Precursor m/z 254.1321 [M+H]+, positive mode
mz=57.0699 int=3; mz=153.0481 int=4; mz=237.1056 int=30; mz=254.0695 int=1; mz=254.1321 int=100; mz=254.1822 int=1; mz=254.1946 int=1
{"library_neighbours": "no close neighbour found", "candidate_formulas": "C12H19N3OS (-0.2 ppm), C11H21ClFNO2 (+1.3 ppm), C9H20FN3O2S (-4.8 ppm); 5 CHNOPSFCl formulas within 5 ppm", "formula": "C12H19N3OS", "fragments": "237.1056 C12H17N2OS+; 153.0481 C7H9N2S+; 57.0699 C4H9+", "smiles": "C1Cc2nc(NC(=O)C(C)(C)C)sc2CC1N", "instrument": "Orbitrap ID-X", "collision_energy": "NCE 15"}
